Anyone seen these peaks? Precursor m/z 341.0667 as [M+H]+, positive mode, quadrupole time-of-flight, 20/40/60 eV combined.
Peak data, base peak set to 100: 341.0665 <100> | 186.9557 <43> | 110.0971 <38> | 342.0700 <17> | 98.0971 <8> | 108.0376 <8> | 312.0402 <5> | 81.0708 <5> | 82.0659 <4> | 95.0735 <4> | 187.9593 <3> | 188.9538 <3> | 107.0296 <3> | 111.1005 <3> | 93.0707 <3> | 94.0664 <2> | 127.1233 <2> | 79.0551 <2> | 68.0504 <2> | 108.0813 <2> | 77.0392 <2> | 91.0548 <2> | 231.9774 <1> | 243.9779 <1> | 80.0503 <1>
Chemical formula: C15H18BrFN2O
Proposed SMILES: O=C(Cc1cc(F)ccc1Br)NC1CC12CCNCC2
